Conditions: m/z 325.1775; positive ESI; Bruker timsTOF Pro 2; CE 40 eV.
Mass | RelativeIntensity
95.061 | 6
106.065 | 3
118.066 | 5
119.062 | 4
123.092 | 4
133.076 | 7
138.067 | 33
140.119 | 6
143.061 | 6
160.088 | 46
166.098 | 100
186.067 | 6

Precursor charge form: [M+H]+
Which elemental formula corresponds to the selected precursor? C17H21N6O+
What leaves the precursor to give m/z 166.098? C9H9N3
Molecular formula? C17H20N6O
RDBE: 11
Structure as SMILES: CCn1nc(C)c(NC(=O)Nc2ccn(-c3ccccc3)n2)c1C
